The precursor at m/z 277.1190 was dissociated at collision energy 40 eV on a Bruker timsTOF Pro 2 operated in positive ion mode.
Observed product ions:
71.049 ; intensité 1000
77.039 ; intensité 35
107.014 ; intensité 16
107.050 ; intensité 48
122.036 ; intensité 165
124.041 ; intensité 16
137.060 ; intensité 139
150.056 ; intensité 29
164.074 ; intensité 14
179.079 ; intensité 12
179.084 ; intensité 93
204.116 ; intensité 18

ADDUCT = [M+H]+
FORMULA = C14H16N2O4
SMILES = COc1cc(OC)cc(-c2noc(C3CCCO3)n2)c1
